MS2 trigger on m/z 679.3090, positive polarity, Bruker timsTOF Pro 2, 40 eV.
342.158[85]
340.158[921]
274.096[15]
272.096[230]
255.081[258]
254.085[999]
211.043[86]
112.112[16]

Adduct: [2M+H]+
Formula: C17H25NO4S
Name: 3-ethyl-4-(4-ethyl-3-methanesulfonylbenzoyl)-3-methylmorpholine
Smiles: CCc1ccc(C(=O)N2CCOCC2(C)CC)cc1S(C)(=O)=O
